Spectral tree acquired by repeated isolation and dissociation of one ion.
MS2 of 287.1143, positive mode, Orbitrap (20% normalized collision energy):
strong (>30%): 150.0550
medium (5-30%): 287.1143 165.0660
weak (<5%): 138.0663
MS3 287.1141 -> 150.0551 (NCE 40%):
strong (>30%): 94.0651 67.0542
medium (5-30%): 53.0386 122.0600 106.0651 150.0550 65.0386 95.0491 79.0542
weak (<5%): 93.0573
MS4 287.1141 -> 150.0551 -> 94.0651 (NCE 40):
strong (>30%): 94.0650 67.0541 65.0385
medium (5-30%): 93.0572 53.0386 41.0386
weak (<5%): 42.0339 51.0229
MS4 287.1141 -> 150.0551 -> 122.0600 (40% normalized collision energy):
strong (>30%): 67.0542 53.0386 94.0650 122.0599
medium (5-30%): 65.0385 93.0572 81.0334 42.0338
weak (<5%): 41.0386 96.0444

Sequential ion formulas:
C14H15N4O3+ -(C6H7N3O)-> C8H8NO2+ -(C2O2)-> C6H8N+
C14H15N4O3+ -(C6H7N3O)-> C8H8NO2+ -(CO)-> C7H8NO+
adduct	[M+H]+
formula	C14H14N4O3
smiles	Cc1ncc(CO)c(C=NNC(=O)c2ccncc2)c1O
name	Pyridoxal isonicotinoyl hydrazone
